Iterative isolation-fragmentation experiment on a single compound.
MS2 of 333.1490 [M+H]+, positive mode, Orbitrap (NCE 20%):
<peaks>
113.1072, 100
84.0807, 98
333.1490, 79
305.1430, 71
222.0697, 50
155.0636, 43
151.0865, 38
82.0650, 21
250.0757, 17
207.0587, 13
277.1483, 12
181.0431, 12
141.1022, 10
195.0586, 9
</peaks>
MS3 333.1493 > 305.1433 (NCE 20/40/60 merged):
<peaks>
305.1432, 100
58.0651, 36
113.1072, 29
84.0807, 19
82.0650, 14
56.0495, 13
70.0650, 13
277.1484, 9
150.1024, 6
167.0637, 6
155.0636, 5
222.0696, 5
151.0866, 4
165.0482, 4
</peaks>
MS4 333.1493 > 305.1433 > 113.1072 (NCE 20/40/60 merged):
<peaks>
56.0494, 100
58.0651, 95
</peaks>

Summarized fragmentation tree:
C15H21N6OS+ -(N2)-> C15H21N4OS+
FORMULA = C15H20N6OS
SMILES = O=C(Nc1nc2c(s1)CCCC2)c1cn(C2CCNCC2)nn1
